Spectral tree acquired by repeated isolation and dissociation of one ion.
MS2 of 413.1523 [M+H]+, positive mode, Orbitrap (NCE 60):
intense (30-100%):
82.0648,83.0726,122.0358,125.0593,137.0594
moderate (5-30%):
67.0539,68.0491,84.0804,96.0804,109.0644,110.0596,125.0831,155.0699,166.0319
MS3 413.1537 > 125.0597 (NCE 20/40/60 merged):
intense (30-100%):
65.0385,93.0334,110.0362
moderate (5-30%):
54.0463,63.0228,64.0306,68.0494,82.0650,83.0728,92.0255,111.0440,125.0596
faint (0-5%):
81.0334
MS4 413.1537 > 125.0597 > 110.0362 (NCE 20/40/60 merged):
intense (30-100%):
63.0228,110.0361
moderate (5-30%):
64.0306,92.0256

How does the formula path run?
C22H25N2O4S+ -(C15H16N2O2S)-> C7H9O2+ -(CH3)-> C6H6O2+
Which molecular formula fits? C22H24N2O4S
Structure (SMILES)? COc1ccccc1OCC(=O)N1CCC(Oc2nc3c(C)cccc3s2)CC1
